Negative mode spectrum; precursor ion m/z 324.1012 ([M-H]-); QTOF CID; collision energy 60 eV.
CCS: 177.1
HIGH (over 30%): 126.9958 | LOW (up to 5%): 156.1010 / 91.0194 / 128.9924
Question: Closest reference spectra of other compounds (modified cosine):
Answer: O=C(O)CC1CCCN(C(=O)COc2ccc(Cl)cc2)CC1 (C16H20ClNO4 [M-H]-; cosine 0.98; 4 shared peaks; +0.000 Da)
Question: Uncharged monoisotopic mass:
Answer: 325.1081
Question: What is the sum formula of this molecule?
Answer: C16H20ClNO4
Question: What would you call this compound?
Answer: 3-{1-[2-(2-chlorophenoxy)acetyl]piperidin-3-yl}propanoic acid
Question: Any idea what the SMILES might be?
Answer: O=C(O)CCC1CCCN(C(=O)COc2ccccc2Cl)C1
